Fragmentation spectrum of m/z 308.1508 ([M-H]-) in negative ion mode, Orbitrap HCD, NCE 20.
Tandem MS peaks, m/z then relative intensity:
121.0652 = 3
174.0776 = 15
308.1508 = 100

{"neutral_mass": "309.1590", "candidate_formulas": "C9H23N7O3S (-0.8 ppm), C17H27NS2 (-1.3 ppm), C17H19N5O (-2.9 ppm), C10H24N5O4P (+4.8 ppm); 11 CHNOPSFCl formulas within 5 ppm", "formula": "C17H19N5O", "precursor_ion": "C17H18N5O-", "smiles": "COc1cccc(CCNc2cc(-n3ccnc3C)ncn2)c1"}
